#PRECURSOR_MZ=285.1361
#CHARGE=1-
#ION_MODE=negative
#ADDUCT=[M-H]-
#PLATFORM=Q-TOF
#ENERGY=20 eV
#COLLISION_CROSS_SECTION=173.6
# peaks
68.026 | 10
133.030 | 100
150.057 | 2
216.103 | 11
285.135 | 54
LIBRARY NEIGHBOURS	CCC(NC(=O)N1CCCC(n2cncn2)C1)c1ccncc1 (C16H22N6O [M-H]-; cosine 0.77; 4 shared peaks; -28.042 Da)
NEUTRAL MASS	286.1430
CANDIDATE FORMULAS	C15H18N4O2 (+1.4 ppm), C9H20F2N4O4 (-6.6 ppm), C8H15FN10O (+6.8 ppm), C7H23ClN8S (-7.4 ppm); 24 CHNOPSFCl formulas within 10 ppm
FORMULA	C15H18N4O2
FRAGMENTS	216.103 C13H14NO2-, 133.030 C8H5O2-, 68.026 C2H2N3-
SMILES	O=C(Cc1ccccc1O)N1CCCC1Cn1ccnn1
